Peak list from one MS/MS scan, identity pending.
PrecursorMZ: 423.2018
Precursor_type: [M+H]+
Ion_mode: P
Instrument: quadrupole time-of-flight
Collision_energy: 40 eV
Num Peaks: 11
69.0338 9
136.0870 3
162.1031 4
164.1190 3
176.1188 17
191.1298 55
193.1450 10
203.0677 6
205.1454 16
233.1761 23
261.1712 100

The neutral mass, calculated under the [M+H]+ assumption, is 423.2018 - 1.0073 = 422.1945 Da.
Mass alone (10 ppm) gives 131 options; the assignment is C21H25F3N4O2, error +3.7 ppm, RDBE 10.
Fragment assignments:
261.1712 C14H21N4O+, loss of C7H5F3O
233.1761 C13H21N4+, loss of C8H5F3O2
203.0677 C10H10F3O+, loss of C11H16N4O
193.1450 C10H17N4+, loss of C11H9F3O2
176.1188 C10H14N3+, loss of C11H12F3NO2
162.1031 C9H12N3+, loss of C12H14F3NO2
69.0338 C4H5O+, loss of C17H21F3N4O
Solution: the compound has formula C21H25F3N4O2 and SMILES CC(C)(Oc1ccc(C(F)(F)F)cc1)C(=O)N1CCCC(c2n[nH]c(C3CC3)n2)C1.
